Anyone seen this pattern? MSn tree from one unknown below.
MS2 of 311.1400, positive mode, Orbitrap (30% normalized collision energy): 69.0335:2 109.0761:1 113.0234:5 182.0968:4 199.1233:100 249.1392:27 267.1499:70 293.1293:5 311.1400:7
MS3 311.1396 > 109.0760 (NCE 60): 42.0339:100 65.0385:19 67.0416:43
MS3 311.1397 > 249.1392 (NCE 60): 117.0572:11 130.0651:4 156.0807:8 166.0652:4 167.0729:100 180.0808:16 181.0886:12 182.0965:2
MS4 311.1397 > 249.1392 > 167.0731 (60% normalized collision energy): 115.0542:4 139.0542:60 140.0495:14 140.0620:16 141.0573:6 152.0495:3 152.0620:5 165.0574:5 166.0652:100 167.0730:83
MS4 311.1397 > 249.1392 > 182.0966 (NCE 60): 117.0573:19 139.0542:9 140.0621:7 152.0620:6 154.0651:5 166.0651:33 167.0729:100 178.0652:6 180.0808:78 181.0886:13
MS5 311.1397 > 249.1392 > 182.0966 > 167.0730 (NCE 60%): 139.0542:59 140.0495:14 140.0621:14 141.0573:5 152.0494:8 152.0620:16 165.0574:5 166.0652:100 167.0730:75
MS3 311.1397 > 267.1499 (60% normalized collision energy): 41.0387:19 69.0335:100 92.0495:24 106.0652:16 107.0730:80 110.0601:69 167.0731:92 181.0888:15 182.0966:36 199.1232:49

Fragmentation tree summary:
C18H19N2O3+ -(CH2O3)-> C17H17N2+ -(C5H8N)-> C12H9N+
C18H19N2O3+ -(CH2O3)-> C17H17N2+ -(C4H5N)-> C13H12N+ -(CH3)-> C12H9N+
C18H19N2O3+ -(CO2)-> C17H19N2O+
- Which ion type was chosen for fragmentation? [M+H]+
- Composition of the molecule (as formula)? C18H18N2O3
- Canonical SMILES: c1(C)ccc(Cc2ccccn2)cc1NC(=O)C1(C(=O)O)CC1
